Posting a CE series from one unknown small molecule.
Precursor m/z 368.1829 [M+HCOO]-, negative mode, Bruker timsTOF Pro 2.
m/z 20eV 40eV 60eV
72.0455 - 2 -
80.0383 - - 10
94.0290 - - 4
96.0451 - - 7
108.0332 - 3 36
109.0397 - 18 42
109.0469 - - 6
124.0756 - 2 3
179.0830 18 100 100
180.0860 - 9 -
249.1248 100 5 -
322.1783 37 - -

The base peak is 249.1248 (C13H17N2O3-) when the collision energy is low and 179.0830 (C9H11N2O2-) when it is high.
formula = C16H25N3O4
smiles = C1CCC(O)(CC(=O)NC)CN1C(=O)c1c(C)noc1C(C)C
